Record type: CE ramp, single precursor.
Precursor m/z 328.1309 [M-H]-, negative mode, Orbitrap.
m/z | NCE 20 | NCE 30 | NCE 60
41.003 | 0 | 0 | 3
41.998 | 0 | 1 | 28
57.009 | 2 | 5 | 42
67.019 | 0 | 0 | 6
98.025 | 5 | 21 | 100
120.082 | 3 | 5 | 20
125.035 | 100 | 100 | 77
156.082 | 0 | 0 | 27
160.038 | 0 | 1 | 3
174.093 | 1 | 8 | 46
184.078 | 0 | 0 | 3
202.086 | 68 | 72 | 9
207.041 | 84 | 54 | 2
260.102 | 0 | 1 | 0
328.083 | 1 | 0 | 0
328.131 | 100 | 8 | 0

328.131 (C17H18N3O4-) rules the low-energy spectrum, and 98.025 (C4H4NO2-) rules the high-energy one.
FRAGMENTS	207.041 C9H7N2O4-; 202.086 C12H12NO2-; 174.093 C11H12NO-; 156.082 C11H10N-; 125.035 C5H5N2O2-; 120.082 C8H10N-; 98.025 C4H4NO2-; 57.009 CHN2O-
FORMULA	C17H19N3O4
SMILES	Cc1ccc(NC(=O)CCC(=O)NNC(=O)c2ccco2)c(C)c1
